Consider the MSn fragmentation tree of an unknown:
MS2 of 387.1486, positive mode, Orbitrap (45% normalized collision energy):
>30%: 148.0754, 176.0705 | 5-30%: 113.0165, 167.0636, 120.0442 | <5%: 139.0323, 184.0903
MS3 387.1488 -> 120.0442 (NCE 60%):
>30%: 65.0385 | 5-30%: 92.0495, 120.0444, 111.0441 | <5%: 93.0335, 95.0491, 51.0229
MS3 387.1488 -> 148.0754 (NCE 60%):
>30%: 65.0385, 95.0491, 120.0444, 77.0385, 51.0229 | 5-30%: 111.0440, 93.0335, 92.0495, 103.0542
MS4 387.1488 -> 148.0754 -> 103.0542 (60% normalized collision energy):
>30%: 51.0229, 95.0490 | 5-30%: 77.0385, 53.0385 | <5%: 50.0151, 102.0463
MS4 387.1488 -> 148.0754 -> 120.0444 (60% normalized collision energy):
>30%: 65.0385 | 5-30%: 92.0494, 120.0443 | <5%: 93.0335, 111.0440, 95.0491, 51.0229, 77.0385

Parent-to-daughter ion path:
C19H23N4O3S+ -(C12H17N3O2S)-> C7H6NO+
C19H23N4O3S+ -(C10H13N3O2S)-> C9H10NO+ -(CH3NO)-> C8H7+
C19H23N4O3S+ -(C10H13N3O2S)-> C9H10NO+ -(C2H4)-> C7H6NO+
By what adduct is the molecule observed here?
[M+H]+
Anyone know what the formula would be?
C19H22N4O3S
SMILES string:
CC1Oc2ccccc2N(CC(=O)NC2CCN(c3nccs3)CC2)C1=O
